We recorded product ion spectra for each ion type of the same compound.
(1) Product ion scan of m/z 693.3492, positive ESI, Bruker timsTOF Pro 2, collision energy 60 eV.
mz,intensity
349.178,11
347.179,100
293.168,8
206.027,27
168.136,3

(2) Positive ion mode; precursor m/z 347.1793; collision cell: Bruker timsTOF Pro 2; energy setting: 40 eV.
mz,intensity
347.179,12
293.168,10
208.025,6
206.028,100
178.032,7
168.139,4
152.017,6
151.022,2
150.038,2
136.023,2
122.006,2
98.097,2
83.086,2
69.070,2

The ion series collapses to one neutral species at 346.1710 from 693.3492 as [2M+H]+, 346.1720 from 347.1793 as [M+H]+.
Molecular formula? C19H26N2O2S
Fragmentation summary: from the [M+H]+ precursor, 293.168 C16H25N2OS+, 206.028 C10H8NO2S+, 178.032 C9H8NOS+, 168.139 C10H18NO+, 152.017 C7H6NOS+
Name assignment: 7-(4-propylazepane-1-carbonyl)-2,3,4,5-tetrahydro-1,5-benzothiazepin-4-one
Structure, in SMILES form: CCCC1CCCN(C(=O)c2ccc3c(c2)NC(=O)CCS3)CC1
